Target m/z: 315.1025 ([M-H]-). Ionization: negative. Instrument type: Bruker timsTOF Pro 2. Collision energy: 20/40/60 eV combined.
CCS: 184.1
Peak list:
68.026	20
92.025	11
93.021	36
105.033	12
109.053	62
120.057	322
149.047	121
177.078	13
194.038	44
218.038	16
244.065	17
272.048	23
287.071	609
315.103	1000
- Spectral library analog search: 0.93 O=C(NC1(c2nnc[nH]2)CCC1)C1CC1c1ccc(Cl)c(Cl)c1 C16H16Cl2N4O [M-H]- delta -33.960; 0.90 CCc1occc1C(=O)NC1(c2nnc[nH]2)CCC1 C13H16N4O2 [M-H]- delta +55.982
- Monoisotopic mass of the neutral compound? 316.1091
- Formula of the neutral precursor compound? C16H17ClN4O
- What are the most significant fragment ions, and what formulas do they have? 287.071 C14H12ClN4O-, 194.038 C10H9ClNO-, 149.047 C6H5N4O-, 120.057 C6H6N3-, 109.053 C4H5N4-
- Degree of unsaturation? 10
- Report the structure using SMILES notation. O=C(NC1(c2nnc[nH]2)CCC1)C1CC1c1cccc(Cl)c1
